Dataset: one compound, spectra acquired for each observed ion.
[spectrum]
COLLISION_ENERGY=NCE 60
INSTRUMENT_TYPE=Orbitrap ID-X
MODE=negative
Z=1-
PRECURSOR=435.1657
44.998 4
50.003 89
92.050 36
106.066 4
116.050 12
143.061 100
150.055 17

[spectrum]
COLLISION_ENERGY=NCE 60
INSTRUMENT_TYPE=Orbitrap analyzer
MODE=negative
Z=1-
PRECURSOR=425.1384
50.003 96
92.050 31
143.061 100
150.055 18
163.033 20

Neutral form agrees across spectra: 390.1675 from 435.1657 as [M+HCOO]-, 390.1690 from 425.1384 as [M+Cl]-.
formula: C22H22N4O3
fragments: from the [M+HCOO]- precursor, 143.061 C9H7N2-, 116.050 C8H6N-, 106.066 C7H8N-, 50.003 C3N-
smiles: Cc1c(NC(=O)c2cnn(-c3ccccc3)c2)cccc1C(=O)N1CCOCC1
